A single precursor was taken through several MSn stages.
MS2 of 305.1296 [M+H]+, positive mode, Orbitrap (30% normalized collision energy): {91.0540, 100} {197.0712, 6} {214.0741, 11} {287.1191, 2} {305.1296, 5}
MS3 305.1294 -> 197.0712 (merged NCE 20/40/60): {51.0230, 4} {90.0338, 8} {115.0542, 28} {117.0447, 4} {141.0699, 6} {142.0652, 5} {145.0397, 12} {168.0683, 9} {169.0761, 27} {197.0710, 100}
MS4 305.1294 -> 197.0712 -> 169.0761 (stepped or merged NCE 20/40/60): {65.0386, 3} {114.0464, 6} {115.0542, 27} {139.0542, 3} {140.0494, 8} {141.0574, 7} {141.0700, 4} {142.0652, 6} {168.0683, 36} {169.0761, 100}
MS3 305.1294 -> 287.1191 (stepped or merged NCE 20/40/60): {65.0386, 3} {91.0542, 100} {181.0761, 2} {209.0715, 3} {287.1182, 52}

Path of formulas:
C19H17N2O2+ -(C7H8O)-> C12H9N2O+ -(CO)-> C11H9N2+
C19H17N2O2+ -(H2O)-> C19H15N2O+
1. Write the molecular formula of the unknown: C19H16N2O2
2. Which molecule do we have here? yc-1
3. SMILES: c1ccc2c(c1)c(-c1ccc(CO)o1)nn2Cc1ccccc1
